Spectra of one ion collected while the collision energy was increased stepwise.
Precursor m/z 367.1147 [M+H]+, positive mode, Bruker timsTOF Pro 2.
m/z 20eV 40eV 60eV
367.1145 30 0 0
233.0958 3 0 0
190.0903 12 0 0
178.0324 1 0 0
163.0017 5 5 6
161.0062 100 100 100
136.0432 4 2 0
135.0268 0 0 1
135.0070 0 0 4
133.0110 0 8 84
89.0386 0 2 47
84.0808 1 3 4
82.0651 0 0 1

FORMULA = C17H22N2O3S2
SMILES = CCCS(=O)(=O)N1CCC(NC(=O)c2cc3ccccc3s2)CC1
